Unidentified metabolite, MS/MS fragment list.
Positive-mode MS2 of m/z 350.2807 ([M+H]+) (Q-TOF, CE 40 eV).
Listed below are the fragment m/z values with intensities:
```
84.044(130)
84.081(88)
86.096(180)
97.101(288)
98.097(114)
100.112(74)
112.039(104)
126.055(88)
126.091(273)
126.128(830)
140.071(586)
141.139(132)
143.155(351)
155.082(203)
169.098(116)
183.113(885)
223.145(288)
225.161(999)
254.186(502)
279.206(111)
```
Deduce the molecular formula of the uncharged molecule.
C20H35N3O2
Canonical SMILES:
CCC1CN(C)CCCN1C(=O)C1CC(=O)N(C2CCCCCC2)C1
